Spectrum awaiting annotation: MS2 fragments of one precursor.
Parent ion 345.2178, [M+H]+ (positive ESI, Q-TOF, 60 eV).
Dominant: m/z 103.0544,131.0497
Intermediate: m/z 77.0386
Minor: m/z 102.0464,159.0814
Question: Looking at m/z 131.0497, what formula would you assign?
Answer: C9H7O+
Question: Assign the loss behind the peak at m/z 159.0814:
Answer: C9H18N2O2
Question: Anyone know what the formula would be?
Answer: C20H28N2O3
Question: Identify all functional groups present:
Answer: amide; carbamate; benzene ring; piperidine
Question: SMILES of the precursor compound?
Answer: CCOC(=O)N(C)C1CCN(C(=O)c2ccc(C3CCC3)cc2)CC1
